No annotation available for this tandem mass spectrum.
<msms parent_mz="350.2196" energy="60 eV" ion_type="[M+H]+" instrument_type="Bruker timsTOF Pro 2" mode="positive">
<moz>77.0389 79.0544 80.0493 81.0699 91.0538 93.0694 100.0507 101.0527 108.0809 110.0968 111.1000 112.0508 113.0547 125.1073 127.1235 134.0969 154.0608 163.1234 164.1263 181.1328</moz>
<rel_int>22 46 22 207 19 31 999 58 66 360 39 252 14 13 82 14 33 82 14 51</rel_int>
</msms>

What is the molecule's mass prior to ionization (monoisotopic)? 349.2114. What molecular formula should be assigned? C17H27N5O3. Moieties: amide; pyrrolidine. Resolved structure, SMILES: C1C2CCC(NC(=O)CCn3ncn(C)c3=O)C2CN1C(=O)CCC.
